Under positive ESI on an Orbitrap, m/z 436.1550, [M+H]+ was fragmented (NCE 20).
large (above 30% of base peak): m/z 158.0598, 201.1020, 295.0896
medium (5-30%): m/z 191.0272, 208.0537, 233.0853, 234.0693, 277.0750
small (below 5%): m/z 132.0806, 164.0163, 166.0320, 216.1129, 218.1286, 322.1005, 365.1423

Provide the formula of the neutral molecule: C21H21N7O2S. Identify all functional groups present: amide; benzene ring; indole; thiophene. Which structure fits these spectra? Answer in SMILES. c1(-n2cnnn2)sc2c(c1C(=O)NCCNC(=O)c1cc3ccccc3n1C)CCC2.
